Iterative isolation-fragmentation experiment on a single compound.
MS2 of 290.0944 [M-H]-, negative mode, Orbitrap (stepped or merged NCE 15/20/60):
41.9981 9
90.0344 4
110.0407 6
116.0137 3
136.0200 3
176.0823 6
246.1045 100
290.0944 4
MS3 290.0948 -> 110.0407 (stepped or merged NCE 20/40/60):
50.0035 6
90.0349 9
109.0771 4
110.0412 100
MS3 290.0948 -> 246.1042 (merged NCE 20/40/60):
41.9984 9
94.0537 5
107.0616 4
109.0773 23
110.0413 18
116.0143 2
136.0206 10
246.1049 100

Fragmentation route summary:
C14H13FN3O3- -(C8H8N2O3)-> C6H5FN-
C14H13FN3O3- -(CO2)-> C13H13FN3O-
{"formula": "C14H14FN3O3", "smiles": "Cc1nn(C)c(C)c1C(=O)Nc1ccc(F)c(C(=O)O)c1"}
